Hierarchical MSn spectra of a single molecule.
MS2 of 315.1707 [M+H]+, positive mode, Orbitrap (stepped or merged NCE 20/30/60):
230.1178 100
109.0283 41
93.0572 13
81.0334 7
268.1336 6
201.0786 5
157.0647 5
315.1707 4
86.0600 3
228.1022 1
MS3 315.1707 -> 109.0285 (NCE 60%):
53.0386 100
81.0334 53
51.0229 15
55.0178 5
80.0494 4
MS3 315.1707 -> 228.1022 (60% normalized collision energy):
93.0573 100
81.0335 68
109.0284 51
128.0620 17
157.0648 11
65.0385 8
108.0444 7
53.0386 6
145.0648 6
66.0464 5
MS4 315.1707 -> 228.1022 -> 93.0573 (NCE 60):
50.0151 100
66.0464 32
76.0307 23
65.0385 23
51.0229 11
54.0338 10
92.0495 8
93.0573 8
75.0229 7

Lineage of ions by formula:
C18H23N2O3+ -(C12H18N2O)-> C6H5O2+
C18H23N2O3+ -(C4H9NO)-> C14H14NO2+ -(C8H7O2)-> C6H7N+
Which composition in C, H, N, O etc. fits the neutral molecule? C18H22N2O3
Please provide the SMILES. CCOc1ccc(Oc2ccc(NC(=O)C(C)CN)cc2)cc1
